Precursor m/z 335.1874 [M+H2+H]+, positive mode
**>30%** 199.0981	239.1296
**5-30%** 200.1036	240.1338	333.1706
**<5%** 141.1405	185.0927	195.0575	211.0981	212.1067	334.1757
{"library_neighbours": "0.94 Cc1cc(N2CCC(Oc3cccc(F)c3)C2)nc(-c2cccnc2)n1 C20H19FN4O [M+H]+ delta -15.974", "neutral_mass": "332.1637", "formula": "C20H20N4O", "smiles": "Cc1cc(N2CCC(Oc3ccccc3)C2)nc(-c2cccnc2)n1", "instrument": "Bruker timsTOF Pro 2", "collision_energy": "40 eV", "ccs": "182.5"}
